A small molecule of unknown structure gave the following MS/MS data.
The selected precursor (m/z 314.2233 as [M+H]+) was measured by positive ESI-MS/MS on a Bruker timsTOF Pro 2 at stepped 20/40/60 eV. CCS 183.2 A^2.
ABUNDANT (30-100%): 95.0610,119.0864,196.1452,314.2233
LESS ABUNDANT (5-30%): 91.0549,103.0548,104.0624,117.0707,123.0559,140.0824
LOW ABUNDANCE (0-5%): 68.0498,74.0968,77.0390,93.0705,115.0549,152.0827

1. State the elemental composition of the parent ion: C19H28N3O+
2. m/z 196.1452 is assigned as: C10H18N3O+
3. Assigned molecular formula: C19H27N3O
4. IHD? 8
5. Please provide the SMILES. Cc1ccccc1C(C)N(CC(C)C)C(=O)Cc1cnn(C)c1
